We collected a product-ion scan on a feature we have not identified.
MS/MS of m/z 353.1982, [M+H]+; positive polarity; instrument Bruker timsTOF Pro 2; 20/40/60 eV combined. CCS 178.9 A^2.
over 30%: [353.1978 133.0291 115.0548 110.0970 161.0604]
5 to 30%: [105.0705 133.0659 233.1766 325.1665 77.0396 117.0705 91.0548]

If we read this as [M+H]+, the neutral should be 353.1982 - 1.0073 = 352.1909 Da.
Mass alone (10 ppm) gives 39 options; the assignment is C20H24N4O2, error +2.8 ppm, RDBE 11.
Assigned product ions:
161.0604 C10H9O2+, loss of C10H16N4
133.0659 C9H9O+, loss of C11H16N4O
133.0291 C8H5O2+, loss of C12H20N4
115.0548 C9H7+, loss of C11H18N4O2
105.0705 C8H9+, loss of C12H16N4O2
Substructure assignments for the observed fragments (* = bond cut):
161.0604 *C(=O)c1ccccc1OC1CC1
133.0659 *c1ccccc1OC1CC1
It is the C20H24N4O2 compound drawn as CN(Cc1ncccn1)C1CCN(C(=O)c2ccccc2OC2CC2)C1.
Caveat: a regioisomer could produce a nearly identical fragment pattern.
